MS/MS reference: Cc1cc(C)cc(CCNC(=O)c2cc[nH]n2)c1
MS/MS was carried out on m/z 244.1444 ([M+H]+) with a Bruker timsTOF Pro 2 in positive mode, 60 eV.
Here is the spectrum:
Dominant [over 30%]: 77.039 [C6H5+]; 91.055 [C7H7+]; 95.024 [C4H3N2O+]; 105.070 [C8H9+]; 115.055 [C9H7+]; 117.070 [C9H9+]
Intermediate [5 to 30%]: 79.054; 103.054 [C8H7+]; 131.086 [C10H11+]; 133.102 [C10H13+]
Minor [up to 5%]: 89.038 [C7H5+]; 129.070 [C10H9+]
Ion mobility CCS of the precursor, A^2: 157.1
